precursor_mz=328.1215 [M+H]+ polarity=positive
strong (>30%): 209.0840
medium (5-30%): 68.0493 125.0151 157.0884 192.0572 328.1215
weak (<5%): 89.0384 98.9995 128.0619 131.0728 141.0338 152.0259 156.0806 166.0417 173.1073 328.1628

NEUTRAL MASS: 327.1138
CANDIDATE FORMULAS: C13H15F2N5O3 (-0.2 ppm), C18H18ClN3O (+1.2 ppm), C8H16ClF2N9O (+2.4 ppm), C12H22FNO6S (-2.9 ppm); 24 CHNOPSFCl formulas within 5 ppm
FORMULA: C18H18ClN3O
FRAGMENTS: 209.0840 C11H14ClN2+, 192.0572 C11H11ClN+, 157.0884 C11H11N+, 125.0151 C7H6Cl+, 68.0493 C4H6N+
SMILES: Cc1ccc(N(C(=O)Nc2ccccc2)C2=NCCC2)cc1Cl
INSTRUMENT: Orbitrap ID-X, MSn scans merged into one pseudo-MS2
COLLISION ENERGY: NCE 20/30/40/60 merged
